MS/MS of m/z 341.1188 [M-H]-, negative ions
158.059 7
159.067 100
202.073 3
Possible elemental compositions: C16H18N6OS (-0.6 ppm), C13H24F2N2O2S2 (+3.9 ppm), C11H22N2O10 (-4.0 ppm), C16H23FN2OS2 (+7.3 ppm); 72 CHNOPSFCl formulas within 10 ppm. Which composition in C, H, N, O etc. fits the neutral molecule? C16H18N6OS. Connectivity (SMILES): c1cc(NC(=O)NCC(C)c2nc(C)cs2)cnc1-n1cccn1. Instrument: Bruker timsTOF Pro 2. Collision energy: 20/40/60 eV combined. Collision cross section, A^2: 201.4.
